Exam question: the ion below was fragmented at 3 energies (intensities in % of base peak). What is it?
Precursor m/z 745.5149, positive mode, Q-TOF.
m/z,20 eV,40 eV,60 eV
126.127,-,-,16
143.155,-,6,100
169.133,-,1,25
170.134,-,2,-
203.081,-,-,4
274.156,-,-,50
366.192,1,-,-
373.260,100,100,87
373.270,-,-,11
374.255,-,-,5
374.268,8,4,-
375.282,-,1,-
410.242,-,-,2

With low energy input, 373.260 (C21H33N4O2+) is the prominent product ion; with high energy input, 143.155 (C8H19N2+) is.
{"adduct": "[2M+H]+", "formula": "C21H32N4O2", "smiles": "CC1CCN(CCNC(=O)NCc2cccc(C(=O)N3CCCC3)c2)CC1"}
